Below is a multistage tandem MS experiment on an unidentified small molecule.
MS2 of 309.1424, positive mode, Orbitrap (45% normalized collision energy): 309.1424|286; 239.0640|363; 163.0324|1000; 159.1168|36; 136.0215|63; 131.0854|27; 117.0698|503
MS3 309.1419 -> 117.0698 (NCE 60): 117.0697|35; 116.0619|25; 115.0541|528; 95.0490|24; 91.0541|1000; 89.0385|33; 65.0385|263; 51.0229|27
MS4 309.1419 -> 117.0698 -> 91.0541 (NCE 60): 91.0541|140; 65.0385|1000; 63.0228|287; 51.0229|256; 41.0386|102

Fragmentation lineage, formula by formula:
C19H21N2S+ -(C10H12N2S)-> C9H9+ -(C2H2)-> C7H7+
What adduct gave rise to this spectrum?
[M+H]+
Which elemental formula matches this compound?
C19H20N2S
Give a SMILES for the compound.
c1ccccc1C1N=C2Sc3ccccc3N2CC1C(C)C
